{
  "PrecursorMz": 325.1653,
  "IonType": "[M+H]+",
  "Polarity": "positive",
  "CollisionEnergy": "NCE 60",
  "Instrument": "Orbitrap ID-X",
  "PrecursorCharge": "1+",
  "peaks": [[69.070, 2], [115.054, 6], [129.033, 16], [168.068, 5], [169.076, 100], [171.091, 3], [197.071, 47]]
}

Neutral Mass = 324.1586
Formula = C18H20N4O2
Fragments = 197.071 C12H9N2O+; 169.076 C11H9N2+; 129.033 C9H5O+
Smiles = Cc1ccc(-c2ccc(C(=O)NC3CCC(C(N)=O)C3)cc2)nn1
